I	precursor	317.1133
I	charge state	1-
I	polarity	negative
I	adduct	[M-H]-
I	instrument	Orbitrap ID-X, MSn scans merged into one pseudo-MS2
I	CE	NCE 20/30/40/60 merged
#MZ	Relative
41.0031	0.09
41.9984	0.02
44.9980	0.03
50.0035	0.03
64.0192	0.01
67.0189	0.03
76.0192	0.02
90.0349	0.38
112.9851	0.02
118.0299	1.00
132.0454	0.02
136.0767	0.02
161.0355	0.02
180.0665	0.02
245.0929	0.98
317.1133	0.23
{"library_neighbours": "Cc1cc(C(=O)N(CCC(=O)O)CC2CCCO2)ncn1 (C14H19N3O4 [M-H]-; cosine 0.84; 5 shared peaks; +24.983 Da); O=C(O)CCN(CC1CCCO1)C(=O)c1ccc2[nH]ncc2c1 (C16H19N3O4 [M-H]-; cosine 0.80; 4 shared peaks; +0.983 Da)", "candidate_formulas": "C9H15FN8O4 (+1.7 ppm), C16H18N2O5 (-3.1 ppm), C9H23FN4O3S2 (+3.2 ppm), C8H20ClFN6O4 (-4.0 ppm); 25 CHNOPSFCl formulas within 5 ppm", "formula": "C16H18N2O5", "precursor_ion": "C16H17N2O5-", "fragments": "245.0929 C13H13N2O3-, 118.0299 C7H4NO-, 90.0349 C6H4N-, 41.0031 C2HO-", "smiles": "O=C(O)CCN(C(=O)c1nccc2occc12)C1CCOCC1"}
